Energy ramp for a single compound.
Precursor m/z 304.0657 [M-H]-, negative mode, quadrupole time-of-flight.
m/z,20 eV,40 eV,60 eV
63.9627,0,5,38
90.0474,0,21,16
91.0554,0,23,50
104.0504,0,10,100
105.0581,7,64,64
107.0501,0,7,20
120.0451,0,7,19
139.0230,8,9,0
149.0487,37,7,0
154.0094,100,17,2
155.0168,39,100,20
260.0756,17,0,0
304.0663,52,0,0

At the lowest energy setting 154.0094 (C7H6O2S-) is the base peak; at the highest, 104.0504 (C7H6N-) is.
{"fragments": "260.0756 C14H14NO2S-, 155.0168 C7H7O2S-, 154.0094 C7H6O2S-, 149.0487 C8H7NO2-, 120.0451 C7H6NO-, 107.0501 C7H7O-, 105.0581 C7H7N-, 104.0504 C7H6N-", "formula": "C15H15NO4S", "smiles": "Cc1ccc(S(=O)(=O)N(C)c2ccc(C(=O)O)cc2)cc1"}
